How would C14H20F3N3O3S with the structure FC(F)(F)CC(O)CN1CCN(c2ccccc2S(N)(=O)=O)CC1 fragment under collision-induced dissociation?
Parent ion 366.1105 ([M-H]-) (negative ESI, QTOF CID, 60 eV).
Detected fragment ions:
#Ion m/z;abundance;Ion
183.024;13;C7H7N2O2S-
171.023;100;C6H7N2O2S-
156.012;94;C6H6NO2S-
118.065;24;C8H8N-
107.061;18;C6H7N2-
92.052;100;
79.981;17;H2NO2S-
78.973;37;HNO2S-
